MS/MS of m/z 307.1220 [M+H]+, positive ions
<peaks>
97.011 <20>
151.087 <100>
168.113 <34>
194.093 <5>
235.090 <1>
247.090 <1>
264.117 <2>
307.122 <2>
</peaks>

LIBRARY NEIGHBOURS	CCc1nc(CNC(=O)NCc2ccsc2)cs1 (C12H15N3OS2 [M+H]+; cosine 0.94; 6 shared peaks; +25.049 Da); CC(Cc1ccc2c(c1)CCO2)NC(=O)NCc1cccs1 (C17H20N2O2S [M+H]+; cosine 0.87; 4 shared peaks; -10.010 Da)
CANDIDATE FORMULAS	C14H18N4O2S (-1.1 ppm), C14H15F5N2 (-2.7 ppm), C16H19ClN2O2 (+4.0 ppm), C11H19FN4O3S (-4.8 ppm); 22 CHNOPSFCl formulas within 5 ppm
FORMULA	C14H18N4O2S
PRECURSOR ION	C14H19N4O2S+
FRAGMENTS	194.093 C9H12N3O2+; 168.113 C8H14N3O+; 151.087 C8H11N2O+; 97.011 C5H5S+
GROUPS	urea; thiophene; pyrazole
SMILES	Cn1nc(CNC(=O)NCc2cccs2)c2c1CCOC2
INSTRUMENT	Orbitrap ID-X
COLLISION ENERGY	NCE 20
